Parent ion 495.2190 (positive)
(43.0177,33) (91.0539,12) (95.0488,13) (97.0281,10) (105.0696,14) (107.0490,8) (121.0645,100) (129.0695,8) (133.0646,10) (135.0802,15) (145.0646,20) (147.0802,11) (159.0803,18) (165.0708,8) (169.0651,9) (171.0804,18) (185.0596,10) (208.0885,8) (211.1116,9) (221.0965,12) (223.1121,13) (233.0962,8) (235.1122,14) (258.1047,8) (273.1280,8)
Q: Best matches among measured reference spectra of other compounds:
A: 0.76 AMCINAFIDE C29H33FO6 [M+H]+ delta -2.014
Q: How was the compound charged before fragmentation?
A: [M+H]+
Q: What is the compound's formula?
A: C26H32F2O7
Q: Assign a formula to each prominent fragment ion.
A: 145.0646 C10H9O+, 121.0645 C8H9O+, 43.0177 C2H3O+
Q: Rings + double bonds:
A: 10
Q: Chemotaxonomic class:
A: Pregnane steroids
Q: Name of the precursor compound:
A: fluocinonide
Q: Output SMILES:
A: CC(=O)OCC(=O)C12OC(C)(C)OC1CC1C3CC(F)C4=CC(=O)C=CC4(C)C3(F)C(O)CC12C
Q: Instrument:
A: Orbitrap ID-X
Q: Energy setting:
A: NCE 60%
